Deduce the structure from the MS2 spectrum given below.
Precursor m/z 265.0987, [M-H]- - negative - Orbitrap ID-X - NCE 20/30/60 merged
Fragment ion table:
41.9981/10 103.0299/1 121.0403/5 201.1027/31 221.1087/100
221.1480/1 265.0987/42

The [M-H]- assignment implies a neutral mass of 265.0987 + 1.0073 = 266.1060 Da.
5 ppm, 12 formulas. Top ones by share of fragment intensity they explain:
C7H16FN6O2P +1.3 ppm, 98%
C13H15FN2O3 -2.6 ppm, 99%
C14H19O3P -4.5 ppm, 67%
Tied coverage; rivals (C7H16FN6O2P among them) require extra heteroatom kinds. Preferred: C13H15FN2O3, -2.6 ppm, RDBE 7.
Here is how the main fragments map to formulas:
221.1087 C12H14FN2O-, loss of carbon dioxide (CO2)
201.1027 C12H13N2O-, loss of CHFO2
121.0403 C6H5N2O-, loss of C7H9FO2
41.9981 CNO-, loss of C12H14FNO2; cyanate
Candidate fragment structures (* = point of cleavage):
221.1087 *c1cncc(C(=O)NC2CCCCC2F)c1
201.1027 *c1cncc(C(=O)NC2CCCCC2*)c1
121.0403 *NC(=O)c1cncc(*)c1
Formula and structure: C13H15FN2O3; O=C(O)c1cncc(C(=O)NC2CCCCC2F)c1
